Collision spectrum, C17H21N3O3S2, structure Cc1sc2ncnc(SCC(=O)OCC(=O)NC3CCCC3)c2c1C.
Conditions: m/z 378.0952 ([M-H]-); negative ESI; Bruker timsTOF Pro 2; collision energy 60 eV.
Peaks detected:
Tall (30-100%): 84.083 [C5H10N-], 163.035 [C8H7N2S-] | Medium (5-30%): 142.088 [C7H12NO2-], 150.019, 173.018, 175.033, 177.979 [C8H4NS2-], 179.030, 192.990 [C8H5N2S2-], 194.000, 207.006 [C9H7N2S2-], 209.020
CCS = 190.0
